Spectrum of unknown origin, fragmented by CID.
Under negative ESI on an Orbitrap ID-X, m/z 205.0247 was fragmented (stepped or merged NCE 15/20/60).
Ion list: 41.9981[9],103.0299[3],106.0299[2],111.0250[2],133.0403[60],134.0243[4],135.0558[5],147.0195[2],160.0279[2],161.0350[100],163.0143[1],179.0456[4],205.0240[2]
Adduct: [M-H]-
Neutral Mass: 206.0328
Precursor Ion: C9H5N2O4-
Fragments: 161.0350 C8H5N2O2-, 134.0243 C7H4NO2-, 133.0403 C7H5N2O-, 103.0299 C6H3N2-, 41.9981 CNO-
Neutral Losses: CO2 (carbon dioxide) to 161.0350
Diagnostic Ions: 41.9981 = cyanate
Formula: C9H6N2O4
Rdbe: 8
Groups: carboxylic acid; imide; pyridine
Smiles: O=C(O)CN1C(=O)c2ccncc2C1=O
